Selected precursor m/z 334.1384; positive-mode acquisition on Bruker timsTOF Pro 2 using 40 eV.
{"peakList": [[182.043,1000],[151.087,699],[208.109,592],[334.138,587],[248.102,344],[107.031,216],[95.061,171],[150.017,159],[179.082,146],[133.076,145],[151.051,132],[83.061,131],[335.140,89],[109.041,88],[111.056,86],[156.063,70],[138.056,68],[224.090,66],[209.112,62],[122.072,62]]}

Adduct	[M+H]+
Fragments	248.102 C10H13F3N3O+; 208.109 C10H14N3O2+; 182.043 C6H7F3NO2+; 179.082 C9H11N2O2+; 150.017 C5H3F3NO+; 133.076 C8H9N2+; 107.031 C4H5F2O+; 95.061 C5H7N2+
Formula	C14H18F3N3O3
Groups	amide; methoxy; pyrazole; trifluoromethyl
Smiles	C(=O)(C1CCOC1c1ccnn1C)N1CC(OC)(C(F)(F)F)C1
